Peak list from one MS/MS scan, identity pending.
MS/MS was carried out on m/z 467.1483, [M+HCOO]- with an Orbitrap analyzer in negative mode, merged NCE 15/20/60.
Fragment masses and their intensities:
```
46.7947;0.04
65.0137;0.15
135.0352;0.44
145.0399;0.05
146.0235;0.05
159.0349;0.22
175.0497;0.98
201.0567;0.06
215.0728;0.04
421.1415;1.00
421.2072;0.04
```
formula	C21H19FN6O3
smiles	OCCNc1nc(NCc2ccc3c(c2)OCO3)nc2c1cnn2-c1ccc(F)cc1
